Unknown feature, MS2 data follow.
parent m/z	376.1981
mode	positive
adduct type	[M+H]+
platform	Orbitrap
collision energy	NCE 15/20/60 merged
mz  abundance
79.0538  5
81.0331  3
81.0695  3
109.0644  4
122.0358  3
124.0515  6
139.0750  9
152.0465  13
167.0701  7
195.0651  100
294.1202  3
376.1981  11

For [M+H]+ the neutral molecule weighs 376.1981 - 1.0073 = 375.1908.
Exam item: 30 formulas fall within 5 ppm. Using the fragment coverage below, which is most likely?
C18H25N5O4 +0.5 ppm, 100%
C15H26FN5O5 -2.6 ppm, 98%
C13H26ClN9O2 +2.7 ppm, 98%
C12H26N9O3P +3.2 ppm, 98%
C16H30N3O5P -4.0 ppm, 100%
Coverage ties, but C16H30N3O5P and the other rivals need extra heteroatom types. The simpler C18H25N5O4 is right (+0.5 ppm; RDBE 9).
Identify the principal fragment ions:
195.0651 C10H11O4+, loss of C8H15N5
167.0701 C9H11O3+, loss of C9H15N5O
139.0750 C8H11O2+, loss of C10H15N5O2
109.0644 C7H9O+, loss of C11H17N5O3
Best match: COc1cc(C(=O)NCc2nnnn2C2CCCCC2)cc(OC)c1OC [C18H25N5O4]
